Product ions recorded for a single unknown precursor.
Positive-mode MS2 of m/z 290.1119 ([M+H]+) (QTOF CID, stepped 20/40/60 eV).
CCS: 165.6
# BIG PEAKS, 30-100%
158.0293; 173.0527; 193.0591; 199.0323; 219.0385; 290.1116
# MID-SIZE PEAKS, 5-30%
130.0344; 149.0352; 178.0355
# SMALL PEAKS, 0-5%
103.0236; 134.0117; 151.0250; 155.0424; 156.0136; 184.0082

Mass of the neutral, [M+H]+ basis: 290.1119 - 1.0073 = 289.1046 Da
Candidates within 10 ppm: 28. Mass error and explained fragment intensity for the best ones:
C7H20FN5O2S2 +1.3 ppm, 85%
C12H14F3N3O2 +2.8 ppm, 100%
C7H15ClF3N7 +5.8 ppm, 85%
C15H13F2N3O +6.8 ppm, 96%
C9H15N5O6 +8.3 ppm, 87%
Checked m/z 149.0352 again - fits C7H5N2O2+ under C12H14F3N3O2, nothing fits under C15H13F2N3O.
Top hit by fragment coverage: C12H14F3N3O2 [+2.8 ppm, RDBE 6]
With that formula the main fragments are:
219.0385 C8H6F3N2O2+, loss of C4H9N
199.0323 C8H5F2N2O2+, loss of C4H10FN
193.0591 C7H8F3N2O+, loss of C5H7NO
178.0355 C6H5F3N2O+, loss of C6H10NO
149.0352 C7H5N2O2+, loss of C5H10F3N
Fragment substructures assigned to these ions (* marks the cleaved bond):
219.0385 *C(=O)Nc1cnc(C(F)(F)F)cc1OC
193.0591 *Nc1cnc(C(F)(F)F)cc1OC
178.0355 *Nc1cnc(C(F)(F)F)cc1O*
149.0352 *C(=O)Nc1cnc(*)cc1OC
Formula C12H14F3N3O2 - structure COc1cc(C(F)(F)F)ncc1NC(=O)NCC1CC1.
